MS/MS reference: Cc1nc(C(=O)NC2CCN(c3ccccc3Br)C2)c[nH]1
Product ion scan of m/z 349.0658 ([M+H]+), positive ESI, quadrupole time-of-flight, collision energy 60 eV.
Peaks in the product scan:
Strong, over 30%: 109.040 [C5H5N2O+],154.950 [C6H4Br+],181.961 [C7H5BrN+],183.976 [C7H7BrN+] | Medium, 5 to 30%: 77.039 [C6H5+],81.045 [C4H5N2+],104.050 [C7H6N+],105.058 [C7H7N+],108.056 [C5H6N3+],117.058 [C8H7N+],130.066 [C9H8N+],143.074 [C10H9N+],144.081 [C10H10N+],182.958,224.007 [C10H11BrN+] | Weak, up to 5%: 115.055 [C9H7+],221.992 [C10H9BrN+]
